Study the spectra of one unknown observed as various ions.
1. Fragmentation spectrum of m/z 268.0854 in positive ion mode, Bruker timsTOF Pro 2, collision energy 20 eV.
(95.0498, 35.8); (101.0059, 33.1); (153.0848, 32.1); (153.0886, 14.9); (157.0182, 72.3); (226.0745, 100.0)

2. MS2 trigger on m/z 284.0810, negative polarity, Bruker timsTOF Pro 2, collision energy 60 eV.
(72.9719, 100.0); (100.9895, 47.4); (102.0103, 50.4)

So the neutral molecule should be 285.0887 from 268.0854 as [M+H-H2O]+; 285.0883 from 284.0810 as [M-H]-.
1. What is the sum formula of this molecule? C12H16ClN3O3
2. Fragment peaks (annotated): from the [M+H-H2O]+ precursor, 226.0745 C10H13ClN3O+, 157.0182 C6H6ClN2O+, 95.0498 C6H7O+
3. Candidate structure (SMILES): CCn1ncc(Cl)c1C(=O)NC1(CC(=O)O)CCC1
